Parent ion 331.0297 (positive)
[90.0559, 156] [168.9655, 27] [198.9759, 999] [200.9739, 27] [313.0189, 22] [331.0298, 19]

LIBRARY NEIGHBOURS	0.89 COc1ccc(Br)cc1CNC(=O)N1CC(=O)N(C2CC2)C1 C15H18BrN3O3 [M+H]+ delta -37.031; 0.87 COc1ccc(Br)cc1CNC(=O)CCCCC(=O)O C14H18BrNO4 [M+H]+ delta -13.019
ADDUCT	[M+H]+
FORMULA	C12H15BrN2O4
RDBE	6
GROUPS	carboxylic acid; methoxy; urea; benzene ring; aryl bromide
SMILES	Brc1ccc(CNC(=O)NCCC(=O)O)c(OC)c1
INSTRUMENT	Bruker timsTOF Pro 2
COLLISION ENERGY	20 eV
CCS	166.6
